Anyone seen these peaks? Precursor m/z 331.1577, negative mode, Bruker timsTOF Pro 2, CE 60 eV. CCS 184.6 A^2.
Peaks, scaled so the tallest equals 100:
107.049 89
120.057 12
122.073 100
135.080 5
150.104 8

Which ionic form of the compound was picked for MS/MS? [M-H]-. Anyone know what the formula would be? C17H21FN4O2. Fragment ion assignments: 122.073 C6H8N3-, 120.057 C6H6N3-, 107.049 C7H7O-. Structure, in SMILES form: COc1cc(F)cc(CNC(=O)Nc2cc(C3CCC3)nn2C)c1. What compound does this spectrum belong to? 3-(3-cyclobutyl-1-methyl-1H-pyrazol-5-yl)-1-[(3-fluoro-5-methoxyphenyl)methyl]urea.
